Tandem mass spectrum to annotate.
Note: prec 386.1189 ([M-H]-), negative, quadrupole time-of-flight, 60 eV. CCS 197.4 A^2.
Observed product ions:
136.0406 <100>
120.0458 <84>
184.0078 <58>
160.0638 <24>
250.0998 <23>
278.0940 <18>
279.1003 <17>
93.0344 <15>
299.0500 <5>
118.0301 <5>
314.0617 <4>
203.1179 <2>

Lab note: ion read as [M-H]-, so M = 386.1189 + 1.0073 = 387.1262 Da.
Elemental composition C19H21N3O4S (+2.3 ppm, RDBE 11), picked from 123 formulas within 10 ppm.
Breaking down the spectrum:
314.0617 C15H12N3O3S-, loss of C4H8O
299.0500 C15H11N2O3S-, loss of C4H9NO
184.0078 C7H6NO3S-, loss of C12H14N2O
120.0458 C7H6NO-, loss of C12H14N2O3S
118.0301 C7H4NO-, loss of C12H16N2O3S
93.0344 C6H5O-, loss of C13H15N3O3S
Candidate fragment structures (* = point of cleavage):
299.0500 *c1ccc(S(=O)(=O)Nc2ccc3c(c2)CCC(=O)N3*)cc1
184.0078 *S(=O)(=O)c1ccc(C(N)=O)cc1
120.0458 *c1ccc(C(N)=O)cc1
118.0301 *c1ccc(C(N)=O)cc1
Result: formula C19H21N3O4S, SMILES CCCN1C(=O)CCc2cc(NS(=O)(=O)c3ccc(C(N)=O)cc3)ccc21
